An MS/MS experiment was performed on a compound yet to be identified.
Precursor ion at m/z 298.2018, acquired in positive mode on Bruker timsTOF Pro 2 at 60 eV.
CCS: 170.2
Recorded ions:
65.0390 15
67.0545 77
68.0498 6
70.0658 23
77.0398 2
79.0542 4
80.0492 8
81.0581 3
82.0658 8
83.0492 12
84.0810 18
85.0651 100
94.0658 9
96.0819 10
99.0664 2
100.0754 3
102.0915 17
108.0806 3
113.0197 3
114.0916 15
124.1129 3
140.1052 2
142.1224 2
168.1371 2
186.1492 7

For [M+H]+ the neutral molecule weighs 298.2018 - 1.0073 = 297.1945.
Q: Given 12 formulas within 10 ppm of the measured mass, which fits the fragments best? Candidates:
C16H27NO4 +1.7 ppm, 99%
C17H23N5 -2.8 ppm, 57%
C14H24FN5O -6.6 ppm, 99%
Fragment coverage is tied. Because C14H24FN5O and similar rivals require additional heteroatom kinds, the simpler C16H27NO4 is chosen (+1.7 ppm; RDBE 4).
Reading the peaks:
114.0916 C6H12NO+, loss of C10H16O3
102.0915 C5H12NO+, loss of C11H16O3
96.0819 C6H10N+, loss of C10H18O4
85.0651 C5H9O+, loss of C11H19NO3
84.0810 C5H10N+, loss of C11H18O4
83.0492 C5H7O+, loss of C11H21NO3
70.0658 C4H8N+, loss of C12H20O4
67.0545 C5H7+, loss of C11H21NO4
65.0390 C5H5+, loss of C11H23NO4
These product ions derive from C1CCC(CN(CC2CCCO2)C(=O)C2CCOCC2)O1, molecular formula C16H27NO4.
